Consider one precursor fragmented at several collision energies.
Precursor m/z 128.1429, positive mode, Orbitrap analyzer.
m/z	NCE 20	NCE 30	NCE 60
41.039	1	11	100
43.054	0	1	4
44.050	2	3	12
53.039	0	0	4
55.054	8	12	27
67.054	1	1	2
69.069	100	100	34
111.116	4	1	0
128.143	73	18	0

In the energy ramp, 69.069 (C5H9+) starts as the base peak and 41.039 (C3H5+) ends as it.
Precursor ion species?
[M+H-H2O]+
Assign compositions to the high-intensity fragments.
69.069 C5H9+, 55.054 C4H7+, 44.050 C2H6N+, 41.039 C3H5+
Write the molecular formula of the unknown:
C8H19NO
Chemotaxonomic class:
Organooxygen compounds / Alcohols and polyols
SMILES:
CC(N)CCCC(C)(C)O
